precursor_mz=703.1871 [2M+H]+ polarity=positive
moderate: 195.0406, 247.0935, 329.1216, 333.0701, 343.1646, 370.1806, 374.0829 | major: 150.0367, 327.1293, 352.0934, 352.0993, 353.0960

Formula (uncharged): C15H17N3O5S
Formula, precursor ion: C30H35N6O10S2+
double_bond_equivalents: 9
Connectivity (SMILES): Cn1ncc(NS(=O)(=O)c2ccc3c(c2)CC(C)(C)O3)c1C(=O)O
MS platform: Bruker timsTOF Pro 2
Which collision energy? 40 eV
CCS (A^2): 258.6
